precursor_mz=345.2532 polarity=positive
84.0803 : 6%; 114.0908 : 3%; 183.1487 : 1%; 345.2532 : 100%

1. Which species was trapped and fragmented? [M+H]+
2. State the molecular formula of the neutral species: C21H32N2O2
3. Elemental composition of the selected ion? C21H33N2O2+
4. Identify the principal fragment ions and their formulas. 114.0908 C6H12NO+, 84.0803 C5H10N+
5. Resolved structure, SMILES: COC1CCN(C2CCN(C(=O)CCCCc3ccccc3)CC2)C1
6. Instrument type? Orbitrap ID-X
7. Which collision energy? 20% (normalized)
